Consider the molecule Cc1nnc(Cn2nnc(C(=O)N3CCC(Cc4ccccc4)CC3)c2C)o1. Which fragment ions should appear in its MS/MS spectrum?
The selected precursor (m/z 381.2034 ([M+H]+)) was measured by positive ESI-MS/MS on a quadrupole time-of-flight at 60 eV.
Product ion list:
<83.0608, 23>;<91.0549, 70> (C7H7+);<94.0658, 19> (C6H8N+);<96.0451, 30> (C5H6NO+);<109.0402, 100> (C5H5N2O+);<129.0707, 21> (C10H9+);<135.0922, 16>;<152.0826, 25>.
Ion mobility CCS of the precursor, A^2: 200.4
